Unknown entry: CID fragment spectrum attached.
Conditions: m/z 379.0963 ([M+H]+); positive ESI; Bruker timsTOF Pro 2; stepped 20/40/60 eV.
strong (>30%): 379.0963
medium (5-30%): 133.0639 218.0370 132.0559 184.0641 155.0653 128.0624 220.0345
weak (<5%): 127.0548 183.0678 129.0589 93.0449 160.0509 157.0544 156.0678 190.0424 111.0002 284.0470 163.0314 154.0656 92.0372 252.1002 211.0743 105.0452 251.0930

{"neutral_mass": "378.0884", "precursor_ion": "C20H16ClN4O2+", "formula": "C20H15ClN4O2", "groups": "amide, benzene ring, pyridine, aryl chloride", "smiles": "Cc1nnc2ccc(C(=O)Nc3ccc(Oc4ccccc4Cl)cc3)cn12"}
